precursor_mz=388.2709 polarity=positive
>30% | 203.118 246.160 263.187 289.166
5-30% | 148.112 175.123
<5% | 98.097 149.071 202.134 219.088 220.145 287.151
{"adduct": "[M+H]+", "formula": "C21H33N5O2", "fragments": "289.166 C15H21N4O2+, 263.187 C14H23N4O+, 246.160 C14H20N3O+, 203.118 C12H15N2O+, 202.134 C12H16N3+, 175.123 C11H15N2+", "groups": "amide; urea; pyridine; piperidine", "name": "N-{2-[(cyclohexylcarbamoyl)amino]ethyl}-2-(3-methylpiperidin-1-yl)pyridine-4-carboxamide", "smiles": "CC1CCCN(c2cc(C(=O)NCCNC(=O)NC3CCCCC3)ccn2)C1", "instrument": "Bruker timsTOF Pro 2", "collision_energy": "40 eV", "ccs": "204.0"}
